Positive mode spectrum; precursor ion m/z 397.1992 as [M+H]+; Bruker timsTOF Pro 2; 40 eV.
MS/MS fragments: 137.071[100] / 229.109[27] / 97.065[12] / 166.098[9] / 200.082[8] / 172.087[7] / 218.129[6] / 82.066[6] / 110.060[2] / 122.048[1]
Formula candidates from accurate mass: C20H24N6O3 (+2.4 ppm), C15H22F2N10O (-6.8 ppm), C10H25ClF4N10 (+7.8 ppm); 84 CHNOPSFCl formulas within 10 ppm
Chemical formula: C20H24N6O3
Q: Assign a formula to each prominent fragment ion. 229.109 C12H13N4O+, 137.071 C7H9N2O+, 97.065 C6H9O+
Loss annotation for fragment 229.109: C8H12N2O2
Candidate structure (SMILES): COC1(c2nc(-c3ccccn3)no2)CCN(C(=O)c2cc(C(C)C)[nH]n2)CC1
